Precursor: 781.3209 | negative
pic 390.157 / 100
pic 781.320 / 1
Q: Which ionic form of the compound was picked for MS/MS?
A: [2M-H]-
Q: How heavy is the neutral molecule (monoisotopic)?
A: 391.1644
Q: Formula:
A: C21H21N5O3
Q: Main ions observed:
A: 390.157 C21H20N5O3-
Q: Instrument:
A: Bruker timsTOF Pro 2
Q: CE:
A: 20 eV
Q: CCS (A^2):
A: 262.2
